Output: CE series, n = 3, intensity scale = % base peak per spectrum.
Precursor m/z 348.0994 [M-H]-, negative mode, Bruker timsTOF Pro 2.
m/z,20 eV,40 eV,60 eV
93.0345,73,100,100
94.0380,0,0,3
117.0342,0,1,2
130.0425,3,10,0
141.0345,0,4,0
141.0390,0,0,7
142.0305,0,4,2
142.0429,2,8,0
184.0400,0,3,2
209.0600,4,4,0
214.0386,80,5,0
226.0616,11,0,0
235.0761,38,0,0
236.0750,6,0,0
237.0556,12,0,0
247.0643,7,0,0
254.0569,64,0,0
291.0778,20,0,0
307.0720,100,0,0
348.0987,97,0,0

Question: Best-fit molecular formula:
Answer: C19H15N3O4
Question: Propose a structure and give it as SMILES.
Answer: Cc1nonc1NC(=O)c1oc2ccccc2c1COc1ccccc1
